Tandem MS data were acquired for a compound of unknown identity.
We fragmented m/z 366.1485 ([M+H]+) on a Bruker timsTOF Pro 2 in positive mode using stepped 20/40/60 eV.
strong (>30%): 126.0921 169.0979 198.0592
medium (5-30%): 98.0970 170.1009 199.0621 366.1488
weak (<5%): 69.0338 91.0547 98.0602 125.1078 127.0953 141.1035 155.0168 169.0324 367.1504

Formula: C17H23N3O4S
Smiles: CC(CN1CCCC1=O)NC(=O)N1CCS(=O)(=O)c2ccccc2C1
